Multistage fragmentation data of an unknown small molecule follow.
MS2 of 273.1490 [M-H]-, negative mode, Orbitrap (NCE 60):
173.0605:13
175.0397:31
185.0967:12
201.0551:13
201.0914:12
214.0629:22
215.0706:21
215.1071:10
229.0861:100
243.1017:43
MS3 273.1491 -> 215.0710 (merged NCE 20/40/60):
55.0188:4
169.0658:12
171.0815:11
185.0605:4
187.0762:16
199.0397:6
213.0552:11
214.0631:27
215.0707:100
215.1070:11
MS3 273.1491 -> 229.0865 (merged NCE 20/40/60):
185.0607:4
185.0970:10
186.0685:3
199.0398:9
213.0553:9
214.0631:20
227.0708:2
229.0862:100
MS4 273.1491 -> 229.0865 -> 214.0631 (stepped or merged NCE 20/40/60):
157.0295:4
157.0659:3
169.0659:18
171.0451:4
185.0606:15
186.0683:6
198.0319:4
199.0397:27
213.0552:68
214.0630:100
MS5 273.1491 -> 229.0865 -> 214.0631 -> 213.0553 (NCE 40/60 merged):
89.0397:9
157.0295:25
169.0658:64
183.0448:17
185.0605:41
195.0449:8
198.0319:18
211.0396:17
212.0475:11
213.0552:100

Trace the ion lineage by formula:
C17H21O3- -(C4H10)-> C13H11O3-
C17H21O3- -(C3H8)-> C14H13O3- -(CH3)-> C13H10O3- -(H)-> C13H9O3-
1. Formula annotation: C17H22O3
2. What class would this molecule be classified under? Carbonyl compounds
3. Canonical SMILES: CCC(C)C=C(C)C=Cc1cc(O)c(C)c(O)c1C=O
